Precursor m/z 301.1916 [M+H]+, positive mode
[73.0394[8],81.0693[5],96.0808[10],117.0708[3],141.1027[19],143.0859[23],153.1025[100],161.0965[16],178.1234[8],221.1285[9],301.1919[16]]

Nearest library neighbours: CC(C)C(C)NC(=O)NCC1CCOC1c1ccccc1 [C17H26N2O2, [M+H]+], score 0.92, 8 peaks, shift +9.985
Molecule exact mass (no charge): 300.1838
Which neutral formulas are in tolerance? C10H26ClFN6O (+0.9 ppm), C18H24N2O2 (+1.8 ppm), C8H25FN8OS (-4.3 ppm), C17H29ClO2 (-4.3 ppm), C12H26F2N2O4 (-5.8 ppm); 17 CHNOPSFCl formulas within 10 ppm
What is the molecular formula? C18H24N2O2
Product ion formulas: 221.1285 C12H17N2O2+; 178.1234 C11H16NO+; 161.0965 C11H13O+; 153.1025 C8H13N2O+; 143.0859 C11H11+; 141.1027 C7H13N2O+; 96.0808 C6H10N+; 73.0394 C2H5N2O+
Structure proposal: O=C(NCC1CCOC1c1ccccc1)NC1C=CCCC1
Instrument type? Bruker timsTOF Pro 2
Collision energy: 20 eV
Collision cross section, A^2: 176.3
